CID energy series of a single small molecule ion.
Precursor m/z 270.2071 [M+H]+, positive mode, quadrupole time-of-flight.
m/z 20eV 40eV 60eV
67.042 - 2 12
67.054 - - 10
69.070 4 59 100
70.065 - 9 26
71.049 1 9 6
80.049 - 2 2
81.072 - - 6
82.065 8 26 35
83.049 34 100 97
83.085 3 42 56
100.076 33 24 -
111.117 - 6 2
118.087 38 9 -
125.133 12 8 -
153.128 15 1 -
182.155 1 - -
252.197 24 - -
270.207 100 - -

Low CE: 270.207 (C15H28NO3+) most intense. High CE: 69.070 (C5H9+) most intense.
Assigned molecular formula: C15H27NO3
Resolved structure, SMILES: CC1(C)CCCC(CC(=O)NCC2(O)CCOC2)C1
